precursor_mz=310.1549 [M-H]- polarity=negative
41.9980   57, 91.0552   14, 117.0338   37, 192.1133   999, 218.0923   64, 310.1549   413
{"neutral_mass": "311.1634", "formula": "C18H21N3O2", "fragments": "218.0923 C11H12N3O2-; 192.1133 C10H14N3O-; 117.0338 C8H5O-; 41.9980 CNO-", "diagnostic_ions": "41.9980 = cyanate", "smiles": "Cc1ccc(C(=O)NCCCNC(=O)Cc2ccccc2)cn1", "instrument": "Orbitrap ID-X", "collision_energy": "NCE 20"}
